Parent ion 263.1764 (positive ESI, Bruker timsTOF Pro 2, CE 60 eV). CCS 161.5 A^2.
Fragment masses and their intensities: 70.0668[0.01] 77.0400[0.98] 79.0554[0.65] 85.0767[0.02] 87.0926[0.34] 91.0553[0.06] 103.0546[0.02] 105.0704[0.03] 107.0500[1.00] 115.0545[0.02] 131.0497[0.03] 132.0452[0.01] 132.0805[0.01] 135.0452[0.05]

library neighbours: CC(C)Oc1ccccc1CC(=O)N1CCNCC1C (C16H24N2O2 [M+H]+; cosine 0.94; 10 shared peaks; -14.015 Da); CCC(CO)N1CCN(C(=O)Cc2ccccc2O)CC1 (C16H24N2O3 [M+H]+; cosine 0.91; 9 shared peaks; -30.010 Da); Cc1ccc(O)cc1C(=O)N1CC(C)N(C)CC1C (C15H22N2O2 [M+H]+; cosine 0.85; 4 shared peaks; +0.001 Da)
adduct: [M+H]+
formula: C15H22N2O2
fragments: 107.0500 C7H7O+; 79.0554 C6H7+; 77.0400 C6H5+
diagnostic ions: 91.0553 = benzyl/tropylium; 77.0400 = phenyl
smiles: CC(C)Oc1ccccc1CC(=O)N1CCNCC1
name: 1-(piperazin-1-yl)-2-[2-(propan-2-yloxy)phenyl]ethan-1-one
